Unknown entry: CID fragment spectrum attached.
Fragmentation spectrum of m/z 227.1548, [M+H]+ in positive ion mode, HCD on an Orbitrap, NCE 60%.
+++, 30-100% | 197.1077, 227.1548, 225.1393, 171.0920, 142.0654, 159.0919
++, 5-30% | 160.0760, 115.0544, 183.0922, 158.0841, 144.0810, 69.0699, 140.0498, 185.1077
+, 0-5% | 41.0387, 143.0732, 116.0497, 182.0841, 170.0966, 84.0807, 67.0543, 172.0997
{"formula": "C15H18N2", "smiles": "Cc1cc(N2CCCCC2)nc2ccccc12"}
